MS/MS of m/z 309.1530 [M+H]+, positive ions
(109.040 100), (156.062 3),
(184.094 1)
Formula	C15H18F2N4O
Fragments	156.062 C8H8F2N+; 109.040 C5H5N2O+
Smiles	n1[nH]c(C(=O)NCC(c2c(F)cccc2F)N(C)C)cc1C
Instrument	Bruker timsTOF Pro 2
Collision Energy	40 eV
Ccs	167.3
